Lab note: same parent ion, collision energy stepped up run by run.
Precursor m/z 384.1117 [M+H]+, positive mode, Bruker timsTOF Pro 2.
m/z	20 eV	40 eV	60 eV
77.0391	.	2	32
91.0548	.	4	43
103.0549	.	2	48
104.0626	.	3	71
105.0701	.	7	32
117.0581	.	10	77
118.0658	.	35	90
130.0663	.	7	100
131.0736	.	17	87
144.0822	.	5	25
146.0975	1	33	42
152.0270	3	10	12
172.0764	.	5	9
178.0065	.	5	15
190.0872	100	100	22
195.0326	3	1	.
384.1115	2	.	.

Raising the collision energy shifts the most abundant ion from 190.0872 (C11H12NO2+) to 130.0663 (C9H8N+).
formula	C20H18ClN3O3
smiles	CC(NC(=O)c1cc2cc(Cl)ccc2[nH]1)c1cccc(N2CCOC2=O)c1
name	5-chloro-N-{1-[3-(2-oxo-1,3-oxazolidin-3-yl)phenyl]ethyl}-1H-indole-2-carboxamide
